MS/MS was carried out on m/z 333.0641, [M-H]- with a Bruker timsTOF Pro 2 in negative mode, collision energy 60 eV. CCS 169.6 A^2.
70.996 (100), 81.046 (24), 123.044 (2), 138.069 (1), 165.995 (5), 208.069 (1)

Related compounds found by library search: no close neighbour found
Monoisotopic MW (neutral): 334.0711
Molecular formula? C12H13F3N4O2S
Ion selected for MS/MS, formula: C12H12F3N4O2S-
Key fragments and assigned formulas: 165.995 C5H3F3NS-; 81.046 C4H5N2-
Tentative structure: Cc1nc(C(F)(F)F)sc1C(=O)NC(CO)c1ccnn1C
